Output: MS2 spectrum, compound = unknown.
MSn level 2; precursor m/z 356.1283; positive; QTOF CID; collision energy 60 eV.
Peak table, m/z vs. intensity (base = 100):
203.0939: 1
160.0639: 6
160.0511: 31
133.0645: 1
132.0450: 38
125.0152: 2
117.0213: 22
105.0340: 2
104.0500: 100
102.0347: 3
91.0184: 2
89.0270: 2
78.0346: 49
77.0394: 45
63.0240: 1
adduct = [M+H]+
precursor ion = C18H19ClN5O+
fragments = 132.0450 C8H6NO+; 104.0500 C7H6N+; 77.0394 C6H5+
diagnostic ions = 105.0340 = benzoyl; 77.0394 = phenyl
formula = C18H18ClN5O
smiles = c1cc(Cl)cc(C2CNCCN2C(=O)c2ccc3nnn(C)c3c2)c1
